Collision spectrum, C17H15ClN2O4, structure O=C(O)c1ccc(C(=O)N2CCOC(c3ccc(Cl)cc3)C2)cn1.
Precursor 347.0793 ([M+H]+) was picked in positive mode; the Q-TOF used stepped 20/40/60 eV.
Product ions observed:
Mass|Abundance|ion
224.0483|97|C11H11ClNO2+
301.0742|100|C16H14ClN2O2+
319.0850|14|C16H16ClN2O3+
329.0692|68|C17H14ClN2O3+
347.0797|94|C17H16ClN2O4+
